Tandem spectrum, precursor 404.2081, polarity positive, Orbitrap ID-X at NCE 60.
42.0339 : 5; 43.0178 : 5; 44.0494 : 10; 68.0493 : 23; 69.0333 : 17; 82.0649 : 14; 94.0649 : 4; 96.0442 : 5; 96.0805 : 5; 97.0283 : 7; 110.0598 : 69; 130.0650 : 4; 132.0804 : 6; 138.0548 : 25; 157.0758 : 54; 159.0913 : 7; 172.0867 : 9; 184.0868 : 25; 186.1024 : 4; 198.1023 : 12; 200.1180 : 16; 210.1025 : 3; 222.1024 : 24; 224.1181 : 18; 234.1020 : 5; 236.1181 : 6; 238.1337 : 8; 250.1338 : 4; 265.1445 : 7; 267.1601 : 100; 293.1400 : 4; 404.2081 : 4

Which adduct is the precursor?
[M+H]+
What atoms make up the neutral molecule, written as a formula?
C23H25N5O2
Precursor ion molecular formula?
C23H26N5O2+
Interpreted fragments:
267.1601 C16H19N4+; 224.1181 C14H14N3+; 222.1024 C14H12N3+; 184.0868 C11H10N3+; 157.0758 C10H9N2+; 138.0548 C7H8NO2+; 110.0598 C6H8NO+; 68.0493 C4H6N+
Notes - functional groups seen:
amide; benzene ring; pyrrolidine
Inferred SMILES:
Cc1noc(C)c1CC(=O)N1CC2CN(c3ccc(-c4ccccc4)nn3)CC2C1
Common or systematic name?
2-(3,5-dimethyl-1,2-oxazol-4-yl)-1-[5-(6-phenylpyridazin-3-yl)-octahydropyrrolo[3,4-c]pyrrol-2-yl]ethan-1-one
